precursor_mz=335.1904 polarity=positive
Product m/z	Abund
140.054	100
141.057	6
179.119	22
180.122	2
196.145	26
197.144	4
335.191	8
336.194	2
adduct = [M+H]+
candidate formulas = C17H26N4OS (+1.2 ppm), C9H22F4N8O (-6.4 ppm), C21H28ClF (-9.7 ppm); 29 CHNOPSFCl formulas within 10 ppm
formula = C17H26N4OS
fragments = 196.145 C10H18N3O+, 179.119 C10H15N2O+, 140.054 C7H10NS+
name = 5-methyl-N-[2-(4-methyl-1,3-thiazol-2-yl)propan-2-yl]-1-(pentan-3-yl)-1H-pyrazole-3-carboxamide
smiles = CCC(CC)n1nc(C(=O)NC(C)(C)c2nc(C)cs2)cc1C
instrument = Bruker timsTOF Pro 2
collision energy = 20 eV
ccs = 184.9
